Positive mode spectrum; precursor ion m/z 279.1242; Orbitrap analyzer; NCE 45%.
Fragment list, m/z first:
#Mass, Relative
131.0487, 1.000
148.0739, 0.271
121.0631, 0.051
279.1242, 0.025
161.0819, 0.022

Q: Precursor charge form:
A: [M+H]+
Q: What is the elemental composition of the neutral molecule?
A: C16H14N4O
Q: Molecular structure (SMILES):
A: Cc1[nH]nc2ncc(NCc3ccc4occc4c3)cc12
